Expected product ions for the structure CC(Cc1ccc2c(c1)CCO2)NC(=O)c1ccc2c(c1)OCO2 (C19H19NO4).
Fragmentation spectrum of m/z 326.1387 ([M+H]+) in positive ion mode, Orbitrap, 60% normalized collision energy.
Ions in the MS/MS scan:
strong (>30%): 133.0646 [C9H9O+] 149.0232 [C8H5O3+]
medium (5-30%): 105.0695 [C8H9+] 161.0960 [C11H13O+]
weak (<5%): 65.0383 [C5H5+] 91.0539 [C7H7+] 107.0489 [C7H7O+] 119.0489 [C8H7O+] 120.0567 [C8H8O+] 121.0281 [C7H5O2+] 139.0388 146.0724 [C10H10O+]
